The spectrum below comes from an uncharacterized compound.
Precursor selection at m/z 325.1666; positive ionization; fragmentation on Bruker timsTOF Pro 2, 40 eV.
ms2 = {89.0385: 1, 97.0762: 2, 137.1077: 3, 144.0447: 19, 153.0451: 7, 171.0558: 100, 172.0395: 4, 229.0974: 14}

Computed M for [M+H]+: 325.1666 - 1.0073 = 324.1593
For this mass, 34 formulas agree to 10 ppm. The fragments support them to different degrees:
C11H20N10S 0.0 ppm, 95%
C18H20N4O2 +2.2 ppm, 100%
C13H21ClN8 +4.8 ppm, 95%
C11H17FN10O +6.9 ppm, 95%
Looks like C18H20N4O2 is the answer: fragments fit, +2.2 ppm, RDBE 11.
With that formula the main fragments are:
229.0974 C13H13N2O2+, loss of C5H8N2
172.0395 C10H6NO2+, loss of C8H15N3
171.0558 C10H7N2O+, loss of C8H14N2O
153.0451 C10H5N2+, loss of C8H16N2O2
144.0447 C9H6NO+, loss of C9H15N3O
137.1077 C8H13N2+, loss of C10H8N2O2
Substructures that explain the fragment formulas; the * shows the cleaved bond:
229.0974 *CC(C)NC(=O)c1cc2ccccc2c(=O)[nH]1
172.0395 *C(=O)c1cc2ccccc2c(=O)[nH]1
144.0447 *c1cc2ccccc2c(=O)[nH]1
137.1077 *C(C)Cn1nc(C)cc1C
Here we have N-[1-(3,5-dimethyl-1H-pyrazol-1-yl)propan-2-yl]-1-oxo-1,2-dihydroisoquinoline-3-carboxamide, C18H20N4O2, whose SMILES is Cc1cc(C)n(CC(C)NC(=O)c2cc3ccccc3c(=O)[nH]2)n1.
